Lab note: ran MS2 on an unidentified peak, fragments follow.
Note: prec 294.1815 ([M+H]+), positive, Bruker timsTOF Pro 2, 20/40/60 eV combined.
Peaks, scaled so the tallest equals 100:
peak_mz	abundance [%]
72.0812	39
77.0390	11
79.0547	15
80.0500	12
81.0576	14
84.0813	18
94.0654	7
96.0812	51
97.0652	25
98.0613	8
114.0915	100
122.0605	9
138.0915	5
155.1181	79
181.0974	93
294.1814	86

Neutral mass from [M+H]+: 294.1815 - 1.0073 = 293.1742 Da.
Q: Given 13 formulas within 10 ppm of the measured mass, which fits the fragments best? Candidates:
C15H23N3O3 +1.0 ppm, 98%
C8H23N9OS -1.4 ppm, 94%
C10H24ClN7O +3.9 ppm, 86%
C8H20FN9O2 +6.2 ppm, 94%
Fragments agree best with C15H23N3O3, which has 6 rings plus double bonds and a +1.0 ppm error.
Candidate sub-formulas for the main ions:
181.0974 C9H13N2O2+, loss of C6H11NO
155.1181 C8H15N2O+, loss of C7H9NO2
114.0915 C6H12NO+, loss of C9H12N2O2
96.0812 C6H10N+, loss of C9H14N2O3
72.0812 C4H10N+, loss of C11H14N2O3
Fragment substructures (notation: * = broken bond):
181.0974 *C(=O)NCC1CC(=O)N(C2CC2)C1
155.1181 *NCC1CC(=O)N(C2CC2)C1
114.0915 *NC1CCOC1C=C
72.0812 *CN(*)C1CC1
Identification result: rac-1-[(1-cyclopropyl-5-oxopyrrolidin-3-yl)methyl]-3-[(2R,3S)-2-ethenyloxolan-3-yl]urea (C15H23N3O3) with SMILES C=CC1OCCC1NC(=O)NCC1CC(=O)N(C2CC2)C1.
